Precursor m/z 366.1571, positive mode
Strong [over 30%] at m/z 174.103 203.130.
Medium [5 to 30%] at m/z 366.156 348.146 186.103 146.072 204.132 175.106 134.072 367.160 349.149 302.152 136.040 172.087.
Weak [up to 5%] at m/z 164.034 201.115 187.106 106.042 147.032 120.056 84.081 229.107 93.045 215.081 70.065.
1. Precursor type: [M+H]+
2. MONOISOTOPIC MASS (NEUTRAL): 365.1488
3. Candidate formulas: C9H26ClFN7O3P (-2.5 ppm), C19H19N5O3 (+2.8 ppm), C14H17F2N9O (-7.1 ppm); 70 CHNOPSFCl formulas within 10 ppm
4. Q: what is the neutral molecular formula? C19H19N5O3
5. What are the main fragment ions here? 348.146 C19H18N5O2+, 203.130 C11H15N4+, 186.103 C11H12N3+, 174.103 C10H12N3+, 146.072 C8H8N3+
6. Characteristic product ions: 84.081 = tetrahydropyridinium (piperidine type)
7. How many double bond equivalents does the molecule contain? 13
8. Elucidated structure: O=C(Cc1ccc([N+](=O)[O-])cc1)N1CCCC(c2nnc3ccccn23)C1
9. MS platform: Bruker timsTOF Pro 2
10. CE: 40 eV
11. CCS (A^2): 174.1
